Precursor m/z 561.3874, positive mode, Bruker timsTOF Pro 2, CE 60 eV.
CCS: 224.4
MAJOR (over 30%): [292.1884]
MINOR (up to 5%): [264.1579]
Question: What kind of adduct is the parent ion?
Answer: [2M+Na]+
Question: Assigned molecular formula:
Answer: C15H27NO3
Question: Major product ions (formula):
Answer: 292.1884 C15H27NNaO3+, 264.1579 C13H23NNaO3+
Question: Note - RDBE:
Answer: 3
Question: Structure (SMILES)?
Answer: O1CCCCC1CN(C)C(=O)C1(CCOC)CCC1
